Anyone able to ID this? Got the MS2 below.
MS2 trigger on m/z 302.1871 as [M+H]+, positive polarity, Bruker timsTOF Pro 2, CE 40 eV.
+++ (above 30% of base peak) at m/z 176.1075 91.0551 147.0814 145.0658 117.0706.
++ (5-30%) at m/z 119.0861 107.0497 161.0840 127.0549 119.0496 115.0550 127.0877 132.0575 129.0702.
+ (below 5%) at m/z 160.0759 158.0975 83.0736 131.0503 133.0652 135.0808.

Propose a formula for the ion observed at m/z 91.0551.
C7H7+
Which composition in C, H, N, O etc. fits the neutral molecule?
C17H23N3O2
Detected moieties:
secondary amine, benzene ring
State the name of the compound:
N-[(3-tert-butyl-1,2,4-oxadiazol-5-yl)methyl]-2,3,4,5-tetrahydro-1-benzoxepin-3-amine
Deduced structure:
c12ccccc1OCC(NCc1nc(C(C)(C)C)no1)CC2
